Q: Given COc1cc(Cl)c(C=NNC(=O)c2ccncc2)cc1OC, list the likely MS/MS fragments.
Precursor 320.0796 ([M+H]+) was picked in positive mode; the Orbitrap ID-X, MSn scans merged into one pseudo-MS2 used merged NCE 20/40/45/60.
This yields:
+++ [> 30 %]: 80.0491 [C5H6N+], 320.0793 [C15H15ClN3O3+]
++ [5–30 %]: 79.0412 [C5H5N+], 95.0601 [C5H7N2+], 105.0444 [C6H5N2+], 121.0393 [C6H5N2O+], 123.0550 [C6H7N2O+], 198.0315 [C9H9ClNO2+]
+ [≤ 5 %]: 53.0385, 78.0335 [C5H4N+], 93.0444 [C5H5N2+], 284.1031 [C15H14N3O3+]
